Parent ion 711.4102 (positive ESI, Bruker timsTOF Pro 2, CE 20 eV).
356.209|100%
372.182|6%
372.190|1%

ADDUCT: [2M+H]+
FORMULA: C19H25N5O2
FRAGMENTS: 356.209 C19H26N5O2+
